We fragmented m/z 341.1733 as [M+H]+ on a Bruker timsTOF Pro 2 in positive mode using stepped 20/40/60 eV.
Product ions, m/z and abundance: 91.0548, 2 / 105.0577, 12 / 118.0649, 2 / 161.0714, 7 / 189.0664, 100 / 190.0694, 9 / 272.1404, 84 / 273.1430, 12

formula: C17H20N6O2
groups: amide; urea; benzene ring; pyrrolidine
smiles: O=C1NCCN1c1ccc(C(=O)N2CCCC2Cn2ccnn2)cc1
